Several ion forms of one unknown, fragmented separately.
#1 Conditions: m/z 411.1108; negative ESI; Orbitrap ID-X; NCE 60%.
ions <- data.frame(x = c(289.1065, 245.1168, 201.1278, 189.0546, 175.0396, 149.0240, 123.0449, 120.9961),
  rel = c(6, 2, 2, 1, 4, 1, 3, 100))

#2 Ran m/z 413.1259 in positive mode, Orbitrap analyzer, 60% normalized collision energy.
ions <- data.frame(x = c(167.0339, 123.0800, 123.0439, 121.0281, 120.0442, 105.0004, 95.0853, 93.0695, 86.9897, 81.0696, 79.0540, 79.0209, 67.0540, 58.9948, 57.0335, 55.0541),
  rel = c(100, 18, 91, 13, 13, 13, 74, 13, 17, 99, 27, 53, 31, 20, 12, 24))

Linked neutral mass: 412.1181 from 411.1108 as [M-H]-, 412.1186 from 413.1259 as [M+H]+
1. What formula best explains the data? C19H24O8S
2. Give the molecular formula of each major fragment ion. from the [M-H]- precursor, 289.1065 C16H17O5-; 120.9961 C3H5O3S-
3. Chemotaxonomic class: Phenylpropanoids and polyketides / Macrolides and analogues
4. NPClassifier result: Polyketides / Macrolides
5. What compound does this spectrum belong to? Sumalarin C
6. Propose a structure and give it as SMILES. CC1CCCC(SCC(O)C(=O)O)CC(=O)c2c(O)cc(O)cc2CC(=O)O1
